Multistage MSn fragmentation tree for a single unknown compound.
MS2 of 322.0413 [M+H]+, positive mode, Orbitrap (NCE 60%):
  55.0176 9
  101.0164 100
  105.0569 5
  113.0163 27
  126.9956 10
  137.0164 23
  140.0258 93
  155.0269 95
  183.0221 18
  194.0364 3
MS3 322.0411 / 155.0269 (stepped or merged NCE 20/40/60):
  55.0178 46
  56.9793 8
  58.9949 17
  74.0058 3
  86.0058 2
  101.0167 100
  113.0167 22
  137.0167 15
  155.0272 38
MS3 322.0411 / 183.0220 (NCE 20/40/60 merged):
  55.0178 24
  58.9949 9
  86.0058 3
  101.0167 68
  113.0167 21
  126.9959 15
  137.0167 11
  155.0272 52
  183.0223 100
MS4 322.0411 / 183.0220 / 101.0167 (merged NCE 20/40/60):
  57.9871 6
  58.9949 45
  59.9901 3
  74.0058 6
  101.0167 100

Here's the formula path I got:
C14H13ClN3O2S+, minus C8H6ClNO gives C6H7N2OS+
C14H13ClN3O2S+, minus C7H6ClN gives C7H7N2O2S+, minus C4H2O2 gives C3H5N2S+
Question: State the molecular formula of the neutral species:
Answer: C14H12ClN3O2S
Question: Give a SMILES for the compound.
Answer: O=C(Nc1nccs1)C1CC(=O)N(c2cccc(Cl)c2)C1
